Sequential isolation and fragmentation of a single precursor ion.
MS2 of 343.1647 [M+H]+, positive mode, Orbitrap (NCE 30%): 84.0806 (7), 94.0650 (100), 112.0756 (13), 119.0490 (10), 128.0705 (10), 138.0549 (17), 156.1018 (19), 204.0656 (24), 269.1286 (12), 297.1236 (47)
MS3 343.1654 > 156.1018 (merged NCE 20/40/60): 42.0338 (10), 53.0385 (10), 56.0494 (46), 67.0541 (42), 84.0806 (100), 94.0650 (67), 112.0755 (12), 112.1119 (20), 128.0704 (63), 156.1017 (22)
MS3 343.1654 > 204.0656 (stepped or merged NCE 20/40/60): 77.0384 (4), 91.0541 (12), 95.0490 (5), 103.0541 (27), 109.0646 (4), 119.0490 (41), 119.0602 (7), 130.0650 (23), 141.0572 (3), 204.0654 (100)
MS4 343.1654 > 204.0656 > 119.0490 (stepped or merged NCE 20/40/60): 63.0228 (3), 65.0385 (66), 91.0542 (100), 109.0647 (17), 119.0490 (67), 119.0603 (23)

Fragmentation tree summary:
C19H23N2O4+ -(C11H9NO2)-> C8H14NO2+
- Give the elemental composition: C19H22N2O4
- State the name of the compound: ethyl 1-[5-(4-methylphenyl)-1,2-oxazole-3-carbonyl]piperidine-3-carboxylate
- Can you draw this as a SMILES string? CCOC(=O)C1CCCN(C(=O)c2cc(-c3ccc(C)cc3)on2)C1
